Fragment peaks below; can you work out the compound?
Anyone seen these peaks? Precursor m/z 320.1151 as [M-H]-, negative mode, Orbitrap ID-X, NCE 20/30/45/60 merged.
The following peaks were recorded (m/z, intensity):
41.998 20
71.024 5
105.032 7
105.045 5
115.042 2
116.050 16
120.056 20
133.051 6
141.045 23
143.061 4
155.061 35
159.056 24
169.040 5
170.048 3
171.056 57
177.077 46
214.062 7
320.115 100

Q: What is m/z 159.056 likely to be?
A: C9H7N2O-
Q: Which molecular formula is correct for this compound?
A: C17H15N5O2
Q: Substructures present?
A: amide; benzene ring; indole
Q: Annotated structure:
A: c1cc(C(=O)NCc2nc(-c3cccn3C)no2)cc2cc[nH]c12
